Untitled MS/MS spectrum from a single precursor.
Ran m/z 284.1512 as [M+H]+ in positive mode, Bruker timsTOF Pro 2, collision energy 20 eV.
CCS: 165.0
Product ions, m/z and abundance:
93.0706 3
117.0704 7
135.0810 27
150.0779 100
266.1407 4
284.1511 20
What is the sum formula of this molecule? C15H17N5O. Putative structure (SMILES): Cc1ccccc1C(CO)Nc1ncnc2c1ncn2C.
